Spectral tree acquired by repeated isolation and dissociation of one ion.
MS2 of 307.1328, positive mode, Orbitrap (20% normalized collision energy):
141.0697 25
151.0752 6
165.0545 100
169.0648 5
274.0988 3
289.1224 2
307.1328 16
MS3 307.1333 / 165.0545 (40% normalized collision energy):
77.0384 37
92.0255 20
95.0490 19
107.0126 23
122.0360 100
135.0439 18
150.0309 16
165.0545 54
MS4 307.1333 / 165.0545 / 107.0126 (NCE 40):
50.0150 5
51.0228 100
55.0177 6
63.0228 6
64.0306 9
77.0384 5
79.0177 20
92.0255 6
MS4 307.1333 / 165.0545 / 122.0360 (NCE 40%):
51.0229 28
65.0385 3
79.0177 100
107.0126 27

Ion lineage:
C20H19O3+, minus C11H10 gives C9H9O3+, minus C3H6O gives C6H3O2+
C20H19O3+, minus C11H10 gives C9H9O3+, minus C2H3O gives C7H6O2+
What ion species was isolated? [M+H]+
Which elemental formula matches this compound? C20H18O3
Canonical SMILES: COc1ccc(C(=O)Cc2ccc3ccccc3c2)c(OC)c1
